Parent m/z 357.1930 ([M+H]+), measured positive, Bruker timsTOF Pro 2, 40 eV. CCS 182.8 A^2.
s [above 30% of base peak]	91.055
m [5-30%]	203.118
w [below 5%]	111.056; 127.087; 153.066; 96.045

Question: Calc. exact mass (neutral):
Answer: 356.1848
Question: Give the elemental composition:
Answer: C19H24N4O3
Question: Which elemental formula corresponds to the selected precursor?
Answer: C19H25N4O3+
Question: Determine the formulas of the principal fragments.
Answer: 203.118 C12H15N2O+; 111.056 C5H7N2O+; 91.055 C7H7+
Question: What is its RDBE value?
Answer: 10
Question: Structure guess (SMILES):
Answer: N1(Cc2ccccc2)CCC(NC(=O)C(=O)N(C)Cc2cc(C)on2)C1
